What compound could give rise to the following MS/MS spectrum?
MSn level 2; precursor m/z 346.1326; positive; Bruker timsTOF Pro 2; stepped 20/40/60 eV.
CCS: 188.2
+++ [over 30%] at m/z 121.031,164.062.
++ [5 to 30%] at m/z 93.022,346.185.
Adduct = [M+H]+
Neutral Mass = 345.1246
Formula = C15H23NO6S
Smiles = COc1cc(C)c(S(=O)(=O)NC(C(=O)O)C(C)(C)C)cc1OC
